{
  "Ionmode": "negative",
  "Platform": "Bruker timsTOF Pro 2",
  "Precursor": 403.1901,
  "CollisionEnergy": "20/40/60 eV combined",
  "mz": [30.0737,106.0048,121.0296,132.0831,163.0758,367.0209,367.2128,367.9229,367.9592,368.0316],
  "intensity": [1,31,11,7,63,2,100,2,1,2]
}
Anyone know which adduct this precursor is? [M+Cl]-
Characteristic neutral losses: ClH (hydrogen chloride) to 367.2128
Give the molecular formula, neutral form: C21H28N4O2
Functional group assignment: tertiary amine, aniline nitrogen, nitrile, benzene ring, morpholine
Annotated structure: c1(C)ccc(C(CNc2oc(CC(C)C)nc2C#N)N2CCOCC2)cc1
State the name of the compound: 5-{[2-(4-methylphenyl)-2-(morpholin-4-yl)ethyl]amino}-2-(2-methylpropyl)-1,3-oxazole-4-carbonitrile
